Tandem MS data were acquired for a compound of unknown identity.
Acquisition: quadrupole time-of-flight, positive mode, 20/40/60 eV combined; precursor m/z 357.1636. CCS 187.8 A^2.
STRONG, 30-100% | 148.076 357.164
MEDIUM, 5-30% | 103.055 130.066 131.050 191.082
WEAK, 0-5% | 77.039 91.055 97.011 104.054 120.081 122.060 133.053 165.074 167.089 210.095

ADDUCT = [M+H]+
FORMULA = C20H24N2O2S
SMILES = O=C(NC1CCCc2[nH]c(=O)ccc21)C1(c2cccs2)CCCCC1
NAME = N-(2-oxo-1,2,5,6,7,8-hexahydroquinolin-5-yl)-1-(thiophen-2-yl)cyclohexane-1-carboxamide
